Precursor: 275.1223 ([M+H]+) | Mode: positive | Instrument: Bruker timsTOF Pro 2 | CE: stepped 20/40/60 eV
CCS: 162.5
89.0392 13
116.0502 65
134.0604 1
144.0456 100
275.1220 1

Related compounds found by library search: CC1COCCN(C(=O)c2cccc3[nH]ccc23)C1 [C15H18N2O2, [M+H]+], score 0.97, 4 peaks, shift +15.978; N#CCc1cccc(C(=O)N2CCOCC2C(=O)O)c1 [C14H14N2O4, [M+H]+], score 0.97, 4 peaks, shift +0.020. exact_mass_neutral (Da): 274.1140. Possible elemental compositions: C14H23ClOS (-2.9 ppm), C15H18N2OS (+3.8 ppm), C17H16F2O (-6.9 ppm); 26 CHNOPSFCl formulas within 10 ppm. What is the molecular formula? C15H18N2OS. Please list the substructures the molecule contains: amide; thioether; benzene ring; indole. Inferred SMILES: CC1SCCN(C(=O)c2cccc3cc[nH]c23)C1C.
